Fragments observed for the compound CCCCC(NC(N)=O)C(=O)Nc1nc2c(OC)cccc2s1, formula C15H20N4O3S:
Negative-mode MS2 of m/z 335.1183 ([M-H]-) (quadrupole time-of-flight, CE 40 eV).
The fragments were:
> 30 %: m/z 164.0062 234.0342 179.0284 139.0095 190.9920 233.0745 154.0336 277.0889
Ion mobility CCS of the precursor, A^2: 184.7
